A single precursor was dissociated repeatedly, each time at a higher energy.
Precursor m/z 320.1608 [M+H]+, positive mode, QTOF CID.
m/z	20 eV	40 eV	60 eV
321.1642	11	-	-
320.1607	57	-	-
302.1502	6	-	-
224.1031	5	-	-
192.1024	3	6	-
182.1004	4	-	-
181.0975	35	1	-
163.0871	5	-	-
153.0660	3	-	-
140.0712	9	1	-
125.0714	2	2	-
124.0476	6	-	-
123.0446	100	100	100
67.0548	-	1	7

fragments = 181.0975 C9H13N2O2+; 123.0446 C7H7O2+
formula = C16H21N3O4
name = N-[(3S,4S)-4-[(1-ethyl-1H-pyrazol-4-yl)oxy]oxolan-3-yl]-4,5-dimethylfuran-2-carboxamide
smiles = CCn1cc(OC2COCC2NC(=O)c2cc(C)c(C)o2)cn1
